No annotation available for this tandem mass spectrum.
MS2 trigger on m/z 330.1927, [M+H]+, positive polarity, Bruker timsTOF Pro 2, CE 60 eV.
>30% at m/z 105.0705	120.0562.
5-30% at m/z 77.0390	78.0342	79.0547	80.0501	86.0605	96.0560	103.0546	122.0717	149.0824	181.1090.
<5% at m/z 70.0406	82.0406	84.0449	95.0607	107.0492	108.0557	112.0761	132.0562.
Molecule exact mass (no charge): 329.1852. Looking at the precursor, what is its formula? C17H24N5O2+. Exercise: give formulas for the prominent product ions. 120.0562 C6H6N3+; 105.0705 C8H9+; 103.0546 C8H7+; 86.0605 C4H8NO+; 77.0390 C6H5+. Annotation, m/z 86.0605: C4H8NO+. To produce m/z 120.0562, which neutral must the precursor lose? C11H18N2O2. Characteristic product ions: 77.0390 = phenyl. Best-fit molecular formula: C17H23N5O2. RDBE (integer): 9. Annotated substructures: amide; methoxy; tertiary amine; benzene ring; pyrrolidine. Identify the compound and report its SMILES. O(C)C1CC(c2ncn[nH]2)N(CC(=O)NCc2ccccc2C)C1.
